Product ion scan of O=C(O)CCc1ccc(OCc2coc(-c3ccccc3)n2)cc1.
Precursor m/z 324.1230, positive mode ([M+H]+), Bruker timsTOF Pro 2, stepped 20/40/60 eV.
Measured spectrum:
77.0386   11.4
103.0546   100.0
130.0656   22.8
158.0606   54.8
324.1234   2.5
